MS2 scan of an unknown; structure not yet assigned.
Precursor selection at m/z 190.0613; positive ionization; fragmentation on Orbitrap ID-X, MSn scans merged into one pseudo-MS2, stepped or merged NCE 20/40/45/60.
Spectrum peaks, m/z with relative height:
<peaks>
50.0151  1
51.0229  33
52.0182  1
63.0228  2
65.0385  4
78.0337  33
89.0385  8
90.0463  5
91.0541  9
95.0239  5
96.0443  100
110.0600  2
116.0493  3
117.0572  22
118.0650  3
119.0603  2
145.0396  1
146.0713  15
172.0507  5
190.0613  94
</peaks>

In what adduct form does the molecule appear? [M+H]+. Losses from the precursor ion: H2O (water) to 172.0507; CO2 (carbon dioxide) to 146.0713. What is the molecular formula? C9H7N3O2. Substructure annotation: carboxylic acid, pyridine, pyrazole. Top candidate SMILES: n1ccccc1-n1cc(C(=O)O)cn1.
